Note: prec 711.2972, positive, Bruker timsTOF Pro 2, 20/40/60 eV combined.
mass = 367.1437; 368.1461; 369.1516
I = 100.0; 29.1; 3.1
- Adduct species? [2M+Na]+
- What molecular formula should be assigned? C19H21FN2O3
